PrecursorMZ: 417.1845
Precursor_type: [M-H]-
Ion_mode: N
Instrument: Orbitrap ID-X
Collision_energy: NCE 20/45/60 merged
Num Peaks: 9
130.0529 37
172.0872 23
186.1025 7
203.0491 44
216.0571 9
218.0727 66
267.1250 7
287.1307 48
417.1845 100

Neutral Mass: 418.1917
Candidate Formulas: C23H23FN6O (+0.1 ppm), C18H34F3O3PS (-0.1 ppm), C16H36Cl2N4O2S (-4.4 ppm), C19H31FN2O5S (-4.8 ppm), C25H32ClFS (+4.9 ppm); 67 CHNOPSFCl formulas within 5 ppm
Formula: C23H23FN6O
Fragments: 267.1250 C15H15N4O-; 172.0872 C10H10N3-
Smiles: c12ccccc1[nH]c(CN1CCN(c3ncnc(-c4ccc(OC)cc4)c3F)CC1)n2
